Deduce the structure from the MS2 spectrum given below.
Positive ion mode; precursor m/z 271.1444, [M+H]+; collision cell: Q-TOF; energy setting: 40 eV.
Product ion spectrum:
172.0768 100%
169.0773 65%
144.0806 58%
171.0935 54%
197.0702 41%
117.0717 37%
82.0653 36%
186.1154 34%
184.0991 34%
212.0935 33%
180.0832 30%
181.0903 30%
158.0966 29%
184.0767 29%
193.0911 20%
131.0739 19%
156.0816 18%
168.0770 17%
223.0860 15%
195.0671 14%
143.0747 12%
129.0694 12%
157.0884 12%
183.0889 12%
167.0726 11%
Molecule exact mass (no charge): 270.1368. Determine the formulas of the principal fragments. 197.0702 C12H9N2O+, 186.1154 C12H14N2+, 184.0991 C12H12N2+, 172.0768 C11H10NO+, 171.0935 C11H11N2+, 169.0773 C11H9N2+, 144.0806 C10H10N+, 82.0653 C5H8N+. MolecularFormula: C16H18N2O2. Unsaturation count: 9. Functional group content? amide, benzene ring, indole. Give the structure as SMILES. C(C)c1cccc2[nH]c(C(=O)NC34COCC3C4)cc12.
